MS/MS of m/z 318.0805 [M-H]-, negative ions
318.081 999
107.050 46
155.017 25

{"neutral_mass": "319.0878", "formula": "C16H17NO4S", "smiles": "Cc1ccc(S(=O)(=O)NC(=O)COc2ccccc2C)cc1", "name": "4-methyl-N-[(2-methylphenoxy)acetyl]benzenesulfonamide", "instrument": "Orbitrap ID-X", "collision_energy": "NCE 20"}
